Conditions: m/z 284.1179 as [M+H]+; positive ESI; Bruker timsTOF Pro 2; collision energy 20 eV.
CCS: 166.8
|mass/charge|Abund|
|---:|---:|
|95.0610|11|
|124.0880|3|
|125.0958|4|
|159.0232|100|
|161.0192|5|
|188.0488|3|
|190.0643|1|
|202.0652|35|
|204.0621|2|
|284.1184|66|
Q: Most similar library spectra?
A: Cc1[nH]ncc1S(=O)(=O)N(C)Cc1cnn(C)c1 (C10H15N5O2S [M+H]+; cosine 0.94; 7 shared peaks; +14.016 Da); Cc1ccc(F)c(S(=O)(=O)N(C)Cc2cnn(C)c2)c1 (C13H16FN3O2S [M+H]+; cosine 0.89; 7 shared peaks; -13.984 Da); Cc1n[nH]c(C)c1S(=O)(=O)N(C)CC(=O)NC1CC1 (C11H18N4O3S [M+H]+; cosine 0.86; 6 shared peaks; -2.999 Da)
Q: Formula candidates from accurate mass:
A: C11H17N5O2S (+1.2 ppm), C8H18FN5O3S (-2.9 ppm), C16H14FN3O (-5.2 ppm), C10H21NO6S (+5.9 ppm), C8H19Cl2N7 (+9.6 ppm); 22 CHNOPSFCl formulas within 10 ppm
Q: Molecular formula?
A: C11H17N5O2S
Q: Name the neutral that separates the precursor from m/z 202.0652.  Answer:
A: C4H6N2
Q: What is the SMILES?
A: c1(C)[nH]nc(C)c1S(=O)(=O)N(C)Cc1cnn(C)c1
